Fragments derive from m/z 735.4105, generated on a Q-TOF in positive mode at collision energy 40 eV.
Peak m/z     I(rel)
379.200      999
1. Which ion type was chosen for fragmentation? [2M+Na]+
2. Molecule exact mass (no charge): 356.2100
3. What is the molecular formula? C21H28N2O3
4. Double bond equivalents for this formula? 9
